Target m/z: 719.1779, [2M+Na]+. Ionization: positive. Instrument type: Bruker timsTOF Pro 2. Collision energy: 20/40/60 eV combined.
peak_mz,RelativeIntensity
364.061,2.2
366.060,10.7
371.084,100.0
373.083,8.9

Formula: C17H17FN2O3S
Rdbe: 10
